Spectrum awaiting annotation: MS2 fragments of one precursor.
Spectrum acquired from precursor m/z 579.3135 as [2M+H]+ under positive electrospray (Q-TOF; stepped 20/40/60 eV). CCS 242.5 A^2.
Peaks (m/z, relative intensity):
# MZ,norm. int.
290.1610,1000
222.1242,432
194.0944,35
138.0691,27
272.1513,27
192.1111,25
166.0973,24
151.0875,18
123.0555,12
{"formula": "C14H19N5O2", "smiles": "CCc1nc(C2CCCN2C(=O)CCn2ccnc2)no1"}
